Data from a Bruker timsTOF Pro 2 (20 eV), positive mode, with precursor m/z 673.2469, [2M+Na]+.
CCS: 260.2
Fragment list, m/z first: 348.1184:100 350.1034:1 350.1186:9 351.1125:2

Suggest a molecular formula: C15H23N3OS2. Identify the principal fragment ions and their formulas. 348.1184 C15H23N3NaOS2+.
